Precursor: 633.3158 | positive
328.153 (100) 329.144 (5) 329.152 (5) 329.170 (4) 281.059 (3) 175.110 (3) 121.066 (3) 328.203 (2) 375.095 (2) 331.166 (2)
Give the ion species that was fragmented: [2M+Na]+
Deduce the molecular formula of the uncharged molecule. C17H23NO4
What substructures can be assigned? ester; amide; methoxy; benzene ring
Proposed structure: COC(=O)C(C)NC(=O)C1(c2ccc(OC)cc2)CCCC1
Instrument: Bruker timsTOF Pro 2
Collision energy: 60 eV
Collision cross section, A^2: 254.2
